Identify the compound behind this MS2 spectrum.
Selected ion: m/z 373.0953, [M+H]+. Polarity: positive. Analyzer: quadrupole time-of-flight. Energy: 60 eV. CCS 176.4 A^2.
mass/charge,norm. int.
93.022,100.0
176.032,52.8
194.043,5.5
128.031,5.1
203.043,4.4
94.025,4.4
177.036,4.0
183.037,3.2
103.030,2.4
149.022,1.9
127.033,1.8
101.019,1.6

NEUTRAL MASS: 372.0868
FORMULA: C15H15F3N4O2S
RDBE: 9
GROUPS: amide, aniline nitrogen, pyridine, piperazine, thiazole, trifluoromethyl
SMILES: O=C(c1cccc(OCC(F)(F)F)n1)N1CCN(c2nccs2)CC1
